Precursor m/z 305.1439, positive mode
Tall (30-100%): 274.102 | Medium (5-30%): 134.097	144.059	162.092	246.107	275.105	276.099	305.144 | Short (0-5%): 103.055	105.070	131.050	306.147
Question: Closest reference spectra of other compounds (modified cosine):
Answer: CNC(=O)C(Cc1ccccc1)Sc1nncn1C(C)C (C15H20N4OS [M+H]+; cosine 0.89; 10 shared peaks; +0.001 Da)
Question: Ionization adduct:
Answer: [M+H]+
Question: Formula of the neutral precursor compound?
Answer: C15H20N4OS
Question: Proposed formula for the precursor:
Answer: C15H21N4OS+
Question: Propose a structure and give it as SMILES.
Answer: CCn1c(C)nnc1SC(Cc1ccccc1)C(=O)NC
Question: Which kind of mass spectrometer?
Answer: Bruker timsTOF Pro 2
Question: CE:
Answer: 20 eV
Question: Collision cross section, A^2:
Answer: 167.3
